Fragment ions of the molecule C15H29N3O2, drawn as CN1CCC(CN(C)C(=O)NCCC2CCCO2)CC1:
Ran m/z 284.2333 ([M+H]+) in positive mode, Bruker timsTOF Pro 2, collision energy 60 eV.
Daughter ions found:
- +++ (> 30 %): 112.113
- ++ (5–30 %): 82.065 / 83.073 / 84.081 / 110.097
- + (≤ 5 %): 69.071 / 70.065 / 79.054 / 81.070 / 97.065
CCS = 169.9
